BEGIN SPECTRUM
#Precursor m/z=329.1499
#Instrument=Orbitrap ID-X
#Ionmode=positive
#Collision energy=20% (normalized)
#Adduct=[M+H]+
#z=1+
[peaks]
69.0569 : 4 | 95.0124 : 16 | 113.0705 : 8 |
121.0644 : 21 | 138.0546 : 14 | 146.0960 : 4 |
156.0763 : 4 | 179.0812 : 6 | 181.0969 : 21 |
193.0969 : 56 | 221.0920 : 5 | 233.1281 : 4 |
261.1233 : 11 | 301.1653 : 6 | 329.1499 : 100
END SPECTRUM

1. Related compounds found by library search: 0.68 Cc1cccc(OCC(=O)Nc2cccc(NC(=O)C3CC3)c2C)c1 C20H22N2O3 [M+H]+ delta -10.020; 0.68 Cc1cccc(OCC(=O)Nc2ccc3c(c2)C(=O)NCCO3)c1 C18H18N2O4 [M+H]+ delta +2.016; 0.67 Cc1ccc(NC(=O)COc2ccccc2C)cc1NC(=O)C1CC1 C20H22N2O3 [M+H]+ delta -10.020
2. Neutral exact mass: 328.1423
3. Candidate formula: C18H20N2O4
4. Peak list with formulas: 261.1233 C14H17N2O3+, 193.0969 C10H13N2O2+, 181.0969 C9H13N2O2+, 179.0812 C9H11N2O2+, 138.0546 C7H8NO2+, 121.0644 C8H9O+, 113.0705 C5H9N2O+, 95.0124 C5H3O2+
5. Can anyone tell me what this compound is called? 1-[4-(furan-2-carbonyl)piperazin-1-yl]-2-(2-methylphenoxy)ethanone
6. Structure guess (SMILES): N1(C(=O)c2ccco2)CCN(C(=O)COc2ccccc2C)CC1
